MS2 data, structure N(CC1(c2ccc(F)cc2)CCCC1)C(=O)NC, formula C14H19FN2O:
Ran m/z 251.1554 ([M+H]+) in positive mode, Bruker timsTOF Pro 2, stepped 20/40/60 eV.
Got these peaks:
<m_z>75.0558 81.0706 83.0298 98.0970 109.0452 135.0610 177.1077 251.1557</m_z>
<abundance>7 3 13 4 100 3 8 20</abundance>
<label>"C2H7N2O+" "C6H9+" "" "C6H12N+" "C7H6F+" "C9H8F+" "C12H14F+" "C14H20FN2O+"</label>
